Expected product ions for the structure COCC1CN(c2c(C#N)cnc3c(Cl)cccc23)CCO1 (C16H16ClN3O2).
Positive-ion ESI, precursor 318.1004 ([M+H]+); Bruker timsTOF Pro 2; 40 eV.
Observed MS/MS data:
DOMINANT: 203.037 [C11H8ClN2+] / 230.048 [C12H9ClN3+] / 194.072 [C12H8N3+] / 202.029
INTERMEDIATE: 318.101 [C16H17ClN3O2+] / 216.033 [C11H7ClN3+] / 189.022 [C10H6ClN2+] / 168.068 [C11H8N2+]
